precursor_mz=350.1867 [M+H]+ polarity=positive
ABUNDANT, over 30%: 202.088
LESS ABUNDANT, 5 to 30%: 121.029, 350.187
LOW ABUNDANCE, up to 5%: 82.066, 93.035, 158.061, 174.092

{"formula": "C21H23N3O2", "fragments": "202.088 C12H12NO2+", "rdbe": "12", "groups": "amide, lactam, benzene ring, pyridine", "smiles": "O=C1CCCCN1c1ccc(C(=O)N(Cc2ccccn2)C2CC2)cc1", "instrument": "Bruker timsTOF Pro 2", "collision_energy": "20/40/60 eV combined", "ccs": "190.6"}
